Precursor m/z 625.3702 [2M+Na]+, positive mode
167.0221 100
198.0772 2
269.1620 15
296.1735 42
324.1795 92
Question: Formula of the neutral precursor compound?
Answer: C16H23N5O
Question: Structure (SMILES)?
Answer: CCC(CC)CN(CC)C(=O)c1ccccc1-n1cnnn1
Question: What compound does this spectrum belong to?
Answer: N-ethyl-N-(2-ethylbutyl)-2-(1H-1,2,3,4-tetrazol-1-yl)benzamide
Question: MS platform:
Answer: Bruker timsTOF Pro 2
Question: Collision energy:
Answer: 40 eV
Question: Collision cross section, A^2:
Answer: 247.4
